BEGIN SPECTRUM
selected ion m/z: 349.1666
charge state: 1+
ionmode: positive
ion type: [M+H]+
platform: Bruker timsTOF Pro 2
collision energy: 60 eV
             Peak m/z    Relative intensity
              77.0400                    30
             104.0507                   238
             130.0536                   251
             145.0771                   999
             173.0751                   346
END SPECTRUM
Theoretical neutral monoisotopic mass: 348.1586. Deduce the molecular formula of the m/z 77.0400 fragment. C6H5+. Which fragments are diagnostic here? 77.0400 = phenyl. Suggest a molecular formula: C20H20N4O2. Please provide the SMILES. N1(c2ccccc2NC(=O)c2ccc3c(c2)nc(C)n3C)CCCC1=O.
